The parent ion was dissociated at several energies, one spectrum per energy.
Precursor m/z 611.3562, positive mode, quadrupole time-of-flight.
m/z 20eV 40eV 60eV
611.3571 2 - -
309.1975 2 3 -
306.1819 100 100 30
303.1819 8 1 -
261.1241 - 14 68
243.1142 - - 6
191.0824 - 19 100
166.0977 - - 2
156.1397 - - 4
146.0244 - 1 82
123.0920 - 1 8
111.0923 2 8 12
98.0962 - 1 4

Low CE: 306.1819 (C16H24N3O3+) most intense. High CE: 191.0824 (C10H11N2O2+) most intense.
{"adduct": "[2M+H]+", "formula": "C16H23N3O3", "smiles": "CN(C)C(=O)Nc1cccc(C(=O)N2CC(O)C(C)(C)C2)c1"}
